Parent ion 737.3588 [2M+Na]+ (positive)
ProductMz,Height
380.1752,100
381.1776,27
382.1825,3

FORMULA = C20H24FN3O2
PRECURSOR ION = C40H48F2N6NaO4+
RDBE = 10
INSTRUMENT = Bruker timsTOF Pro 2
COLLISION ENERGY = 20/40/60 eV combined
CCS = 271.8
